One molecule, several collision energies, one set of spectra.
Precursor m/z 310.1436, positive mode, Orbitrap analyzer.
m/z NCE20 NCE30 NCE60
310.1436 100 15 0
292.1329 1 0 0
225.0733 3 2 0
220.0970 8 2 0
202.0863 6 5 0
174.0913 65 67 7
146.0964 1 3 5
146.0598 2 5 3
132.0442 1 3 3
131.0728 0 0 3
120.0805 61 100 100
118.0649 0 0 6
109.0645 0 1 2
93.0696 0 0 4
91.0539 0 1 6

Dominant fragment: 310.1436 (C19H20NO3+) at low energy, 120.0805 (C8H10N+) at high energy.
What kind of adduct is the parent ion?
[M+H]+
Top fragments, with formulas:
174.0913 C11H12NO+; 120.0805 C8H10N+
Write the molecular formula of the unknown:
C19H19NO3
Q: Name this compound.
4-methylphenyl 1-(4-methylphenyl)-5-oxopyrrolidine-3-carboxylate
Molecular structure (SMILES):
Cc1ccc(OC(=O)C2CC(=O)N(c3ccc(C)cc3)C2)cc1
